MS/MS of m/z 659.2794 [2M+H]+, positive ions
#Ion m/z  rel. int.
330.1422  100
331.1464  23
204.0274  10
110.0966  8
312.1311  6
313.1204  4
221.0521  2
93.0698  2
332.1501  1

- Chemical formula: C15H18F3N3O2
- What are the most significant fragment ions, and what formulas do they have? 330.1422 C15H19F3N3O2+, 110.0966 C7H12N+
- Translate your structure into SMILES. NC12CCCC1CN(C(=O)c1cccn(CC(F)(F)F)c1=O)C2
- Which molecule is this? 3-{3a-amino-octahydrocyclopenta[c]pyrrole-2-carbonyl}-1-(2,2,2-trifluoroethyl)-1,2-dihydropyridin-2-one
- MS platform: Bruker timsTOF Pro 2
- Collision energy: stepped 20/40/60 eV
- Collision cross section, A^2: 237.3
